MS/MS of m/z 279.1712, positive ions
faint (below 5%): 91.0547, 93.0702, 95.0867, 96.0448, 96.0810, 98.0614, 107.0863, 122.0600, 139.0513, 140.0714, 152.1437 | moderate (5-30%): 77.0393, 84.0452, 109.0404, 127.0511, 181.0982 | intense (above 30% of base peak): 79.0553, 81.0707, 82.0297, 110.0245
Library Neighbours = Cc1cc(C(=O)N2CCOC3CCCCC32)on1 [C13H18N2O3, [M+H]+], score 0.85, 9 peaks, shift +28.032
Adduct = [M+H]+
Formula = C15H22N2O3
Rdbe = 6
Smiles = Cc1cc(C(=O)N2CC(C)(C)OC3(CCCC3)C2)on1
Instrument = Bruker timsTOF Pro 2
Collision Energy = 40 eV
Ccs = 164.9
